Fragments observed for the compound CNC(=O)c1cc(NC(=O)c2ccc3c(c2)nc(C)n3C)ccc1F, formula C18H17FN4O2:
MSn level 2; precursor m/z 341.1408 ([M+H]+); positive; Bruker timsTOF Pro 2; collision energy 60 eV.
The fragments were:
large, >30%: 145.0769	173.0736
medium, 5-30%: 104.0501	130.0534	132.0691	147.0921 [C9H11N2+]
small, <5%: 77.0389 [C6H5+]	106.0658	108.0250 [C6H3FN+]	164.0156 [C8H3FNO2+]
CCS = 178.0
